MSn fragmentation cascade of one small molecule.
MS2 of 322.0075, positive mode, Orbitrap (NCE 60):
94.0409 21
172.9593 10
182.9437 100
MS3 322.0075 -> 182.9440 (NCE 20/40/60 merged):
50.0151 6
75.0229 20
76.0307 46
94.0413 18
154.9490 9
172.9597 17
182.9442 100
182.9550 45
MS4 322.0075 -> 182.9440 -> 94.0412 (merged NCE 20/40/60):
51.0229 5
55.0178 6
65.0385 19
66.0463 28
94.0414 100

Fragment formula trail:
C14H13BrNO3+ -(C7H9NO2)-> C7H4BrO+
Which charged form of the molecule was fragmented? [M+H]+. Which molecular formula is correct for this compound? C14H12BrNO3. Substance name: 1,6-dimethyl-2-oxo-1,2-dihydro-4-pyridinyl 2-bromobenzoate. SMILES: Cc1cc(OC(=O)c2ccccc2Br)cc(=O)n1C.
